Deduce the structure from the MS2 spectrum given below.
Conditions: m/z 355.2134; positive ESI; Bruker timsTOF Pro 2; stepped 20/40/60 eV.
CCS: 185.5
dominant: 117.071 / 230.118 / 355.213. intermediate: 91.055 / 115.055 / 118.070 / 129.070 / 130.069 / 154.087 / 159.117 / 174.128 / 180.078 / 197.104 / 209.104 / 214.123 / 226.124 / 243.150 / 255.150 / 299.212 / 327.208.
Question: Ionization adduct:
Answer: [M+H]+
Question: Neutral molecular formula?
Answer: C20H26N4O2
Question: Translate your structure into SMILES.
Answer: CC1(C)CC(c2ccccc2)N(C(=O)c2cn(C3CCOCC3)nn2)C1
